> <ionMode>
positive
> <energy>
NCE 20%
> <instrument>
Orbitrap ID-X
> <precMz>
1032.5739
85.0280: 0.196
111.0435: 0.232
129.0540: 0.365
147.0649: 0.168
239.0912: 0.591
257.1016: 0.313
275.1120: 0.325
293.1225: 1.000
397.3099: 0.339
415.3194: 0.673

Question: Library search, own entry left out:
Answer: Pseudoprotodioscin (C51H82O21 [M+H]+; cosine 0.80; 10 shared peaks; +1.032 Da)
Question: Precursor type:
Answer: [M+NH4]+
Question: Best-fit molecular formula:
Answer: C51H82O20
Question: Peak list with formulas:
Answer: 415.3194 C27H43O3+, 397.3099 C27H41O2+, 293.1225 C12H21O8+, 275.1120 C12H19O7+, 129.0540 C6H9O3+
Question: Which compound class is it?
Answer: Lipids and lipid-like molecules / Steroids and steroid derivatives
Question: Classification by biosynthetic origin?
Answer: Terpenoids; Steroids
Question: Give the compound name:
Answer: Formosanin C
Question: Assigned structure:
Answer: C12CC3OC4(CCC(C)CO4)C(C)C3C1(C)CCC1C2CC=C2CC(OC3OC(CO)C(OC4OC(C)C(OC5OC(C)C(O)C(O)C5O)C(O)C4O)C(O)C3OC3OC(C)C(O)C(O)C3O)CCC21C
Question: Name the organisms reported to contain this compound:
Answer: Paris polyphylla, Trachycarpus wagnerianus, Trachycarpus fortunei, among others
